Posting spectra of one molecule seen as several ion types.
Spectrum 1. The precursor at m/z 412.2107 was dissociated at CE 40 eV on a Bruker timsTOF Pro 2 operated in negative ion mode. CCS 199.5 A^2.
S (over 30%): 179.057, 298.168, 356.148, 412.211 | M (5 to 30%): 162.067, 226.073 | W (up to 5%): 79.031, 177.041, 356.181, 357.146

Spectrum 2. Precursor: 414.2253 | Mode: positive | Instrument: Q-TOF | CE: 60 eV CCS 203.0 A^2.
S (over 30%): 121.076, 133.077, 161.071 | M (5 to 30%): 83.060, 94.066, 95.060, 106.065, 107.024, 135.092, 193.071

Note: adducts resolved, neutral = 413.2180 from 412.2107 as [M-H]-; 413.2180 from 414.2253 as [M+H]+.
Which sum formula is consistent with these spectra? C20H27N7O3
Annotated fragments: from the [M+H]+ precursor, 161.071 C9H9N2O+, 133.077 C8H9N2+, 121.076 C7H9N2+, 106.065 C7H8N+, 83.060 C4H7N2+
Propose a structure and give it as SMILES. Cn1cc(C2C(CNc3c(C#N)c(=O)n(C)c(=O)n3C)CC(=O)N2C(C)(C)C)cn1
